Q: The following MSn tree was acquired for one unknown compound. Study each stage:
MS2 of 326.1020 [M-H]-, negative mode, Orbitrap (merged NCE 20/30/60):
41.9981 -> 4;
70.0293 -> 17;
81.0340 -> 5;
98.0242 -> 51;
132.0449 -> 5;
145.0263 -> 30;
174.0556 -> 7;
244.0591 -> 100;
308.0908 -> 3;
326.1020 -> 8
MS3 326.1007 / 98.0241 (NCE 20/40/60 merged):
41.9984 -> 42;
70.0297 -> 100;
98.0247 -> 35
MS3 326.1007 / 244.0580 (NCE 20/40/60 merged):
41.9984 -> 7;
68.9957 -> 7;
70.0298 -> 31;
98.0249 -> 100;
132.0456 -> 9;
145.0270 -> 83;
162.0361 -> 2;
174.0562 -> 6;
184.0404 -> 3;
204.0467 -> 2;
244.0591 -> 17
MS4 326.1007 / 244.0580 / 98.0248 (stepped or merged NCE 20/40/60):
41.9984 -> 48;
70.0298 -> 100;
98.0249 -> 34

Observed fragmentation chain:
C16H15F3NO3-, minus C12H11F3O gives C4H4NO2-
C16H15F3NO3-, minus C2H7FO2 gives C14H8F2NO-
FORMULA: C16H16F3NO3
SMILES: CC(O)(CNC(=O)c1ccccc1C(F)(F)F)Cc1ccco1
